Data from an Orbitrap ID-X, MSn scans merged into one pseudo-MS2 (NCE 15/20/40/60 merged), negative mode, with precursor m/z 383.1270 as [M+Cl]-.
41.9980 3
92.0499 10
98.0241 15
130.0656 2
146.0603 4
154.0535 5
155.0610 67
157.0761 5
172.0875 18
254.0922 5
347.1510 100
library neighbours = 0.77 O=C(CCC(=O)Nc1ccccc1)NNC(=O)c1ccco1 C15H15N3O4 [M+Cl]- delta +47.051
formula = C20H20N4O2
neutral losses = ClH (hydrogen chloride) to 347.1510
smiles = Cc1[nH]c2ccccc2c1C=NNC(=O)CCC(=O)Nc1ccccc1
